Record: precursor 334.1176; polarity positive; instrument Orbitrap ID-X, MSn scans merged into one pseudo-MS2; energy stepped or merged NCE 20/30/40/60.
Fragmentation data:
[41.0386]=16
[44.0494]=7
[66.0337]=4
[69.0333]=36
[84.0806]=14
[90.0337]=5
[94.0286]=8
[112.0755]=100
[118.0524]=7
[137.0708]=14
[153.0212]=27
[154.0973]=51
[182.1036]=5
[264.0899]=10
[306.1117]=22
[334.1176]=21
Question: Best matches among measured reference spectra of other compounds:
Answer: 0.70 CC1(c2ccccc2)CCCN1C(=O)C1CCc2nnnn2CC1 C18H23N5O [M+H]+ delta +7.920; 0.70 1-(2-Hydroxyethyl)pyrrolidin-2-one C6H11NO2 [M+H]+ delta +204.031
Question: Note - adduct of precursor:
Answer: [M+H]+
Question: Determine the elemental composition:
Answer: C14H16ClN7O
Question: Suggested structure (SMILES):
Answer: C(=O)(CCCn1cnnn1)NCCn1cnc2cc(Cl)ccc21
